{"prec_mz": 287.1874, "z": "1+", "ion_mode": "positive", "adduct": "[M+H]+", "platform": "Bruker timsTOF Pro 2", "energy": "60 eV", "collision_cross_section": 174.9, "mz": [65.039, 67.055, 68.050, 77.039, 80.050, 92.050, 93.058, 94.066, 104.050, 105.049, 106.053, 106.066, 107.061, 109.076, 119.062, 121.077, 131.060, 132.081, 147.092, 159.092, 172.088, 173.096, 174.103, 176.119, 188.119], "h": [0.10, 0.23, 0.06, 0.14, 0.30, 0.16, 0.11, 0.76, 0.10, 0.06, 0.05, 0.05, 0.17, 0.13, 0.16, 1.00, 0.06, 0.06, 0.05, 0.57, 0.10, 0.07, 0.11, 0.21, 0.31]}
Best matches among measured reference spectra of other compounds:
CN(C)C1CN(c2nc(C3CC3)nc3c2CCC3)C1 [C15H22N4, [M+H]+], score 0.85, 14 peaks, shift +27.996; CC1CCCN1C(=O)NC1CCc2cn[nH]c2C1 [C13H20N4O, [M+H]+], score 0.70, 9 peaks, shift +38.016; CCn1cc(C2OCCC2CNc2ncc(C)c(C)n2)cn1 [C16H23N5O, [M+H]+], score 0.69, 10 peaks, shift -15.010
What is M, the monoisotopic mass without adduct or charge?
286.1794
Possible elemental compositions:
C13H23FN4O2 (-1.3 ppm), C8H24ClFN8 (+1.7 ppm), C16H22N4O (+2.7 ppm), C10H24F2N4O3 (-5.3 ppm), C9H19FN10 (+8.1 ppm); 11 CHNOPSFCl formulas within 10 ppm
Give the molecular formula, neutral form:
C16H22N4O
Proposed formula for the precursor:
C16H23N4O+
Assign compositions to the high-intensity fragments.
188.119 C11H14N3+, 176.119 C10H14N3+, 159.092 C10H11N2+, 121.077 C7H9N2+, 107.061 C6H7N2+, 94.066 C6H8N+, 92.050 C6H6N+, 80.050 C5H6N+
2D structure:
CCNC(=O)C1CN(c2nc(C3CC3)nc3c2CCC3)C1
